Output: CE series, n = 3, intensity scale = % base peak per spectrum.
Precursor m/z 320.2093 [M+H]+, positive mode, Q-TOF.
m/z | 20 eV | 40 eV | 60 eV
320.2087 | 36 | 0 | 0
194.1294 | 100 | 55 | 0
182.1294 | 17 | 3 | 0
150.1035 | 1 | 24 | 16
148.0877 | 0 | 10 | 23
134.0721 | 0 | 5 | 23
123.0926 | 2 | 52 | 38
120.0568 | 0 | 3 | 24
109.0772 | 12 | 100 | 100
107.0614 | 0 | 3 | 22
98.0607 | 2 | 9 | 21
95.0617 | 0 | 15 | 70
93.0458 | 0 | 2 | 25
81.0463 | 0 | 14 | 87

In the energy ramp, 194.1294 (C10H16N3O+) starts as the base peak and 109.0772 (C6H9N2+) ends as it.
1. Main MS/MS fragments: 194.1294 C10H16N3O+, 182.1294 C9H16N3O+, 150.1035 C8H12N3+, 148.0877 C8H10N3+, 134.0721 C7H8N3+, 123.0926 C7H11N2+, 120.0568 C6H6N3+, 109.0772 C6H9N2+
2. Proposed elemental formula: C16H25N5O2
3. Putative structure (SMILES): o1nc(C(C)(C)C)nc1CN1CCOC(c2cnn(CC)c2)C1
